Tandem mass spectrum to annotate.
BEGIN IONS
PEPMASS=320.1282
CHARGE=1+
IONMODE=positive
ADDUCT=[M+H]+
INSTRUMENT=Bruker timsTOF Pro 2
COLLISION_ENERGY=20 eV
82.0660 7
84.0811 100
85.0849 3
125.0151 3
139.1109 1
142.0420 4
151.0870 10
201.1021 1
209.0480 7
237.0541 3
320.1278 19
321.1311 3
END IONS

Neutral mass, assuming [M+H]+: 320.1282 - 1.0073 = 319.1209 Da.
Accurate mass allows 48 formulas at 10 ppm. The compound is C15H18ClN5O (+2.9 ppm, 9 rings plus double bonds).
Here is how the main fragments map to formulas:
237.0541 C10H10ClN4O+, loss of C5H9N
142.0420 C7H9ClN+, loss of C8H10N4O
125.0151 C7H6Cl+, loss of C8H13N5O; chlorobenzyl
84.0811 C5H10N+, loss of C10H9ClN4O; tetrahydropyridinium (piperidine type)
82.0660 C5H8N+, loss of C10H11ClN4O
Proposed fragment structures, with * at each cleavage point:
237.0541 *n1cc(C(=O)NCc2ccccc2Cl)nn1
142.0420 *NCc1ccccc1Cl
125.0151 *Cc1ccccc1Cl
84.0811 *C1CCNCC1
The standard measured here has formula C15H18ClN5O and structure O=C(NCc1ccccc1Cl)c1cn(C2CCNCC2)nn1.
